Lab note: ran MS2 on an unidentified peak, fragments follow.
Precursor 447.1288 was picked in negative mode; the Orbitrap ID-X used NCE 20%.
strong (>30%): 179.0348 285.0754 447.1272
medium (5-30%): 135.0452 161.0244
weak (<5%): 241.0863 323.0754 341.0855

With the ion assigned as [M-H]-, the free molecule has mass 447.1288 + 1.0073 = 448.1361.
5 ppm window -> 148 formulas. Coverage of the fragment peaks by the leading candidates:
C16H25N4O9P +0.4 ppm, 100%
C21H19F3N4O4 +0.5 ppm, 100%
C19H16N10O4 +1.1 ppm, 100%
C23H25FO6S +1.1 ppm, 100%
C22H24O10 -1.9 ppm, 100%
Parsimony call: C22H24O10 (-1.9 ppm, RDBE 11) beats C19H16N10O4, which covers the fragments equally but needs more heteroatom kinds.
With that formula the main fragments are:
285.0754 C16H13O5-, loss of an anhydrohexose (C6H10O5)
179.0348 C9H7O4-, loss of C13H16O6; caffeate
161.0244 C9H5O3-, loss of C13H18O7
135.0452 C8H7O2-, loss of C14H16O8
Annotation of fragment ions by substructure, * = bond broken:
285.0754 *Oc1ccccc1COC(=O)C=Cc1ccc(O)c(O)c1
179.0348 *OC(=O)C=Cc1ccc(O)c(O)c1
161.0244 *C(=O)C=Cc1ccc(O)c(O)c1
135.0452 *C=Cc1ccc(O)c(O)c1
Which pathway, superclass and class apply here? Shikimates and Phenylpropanoids; Phenylpropanoids (C6-C3); Cinnamic acids and derivatives
The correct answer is populoside, C22H24O10, SMILES O=C(C=Cc1ccc(O)c(O)c1)OCc1ccccc1OC1OC(CO)C(O)C(O)C1O.
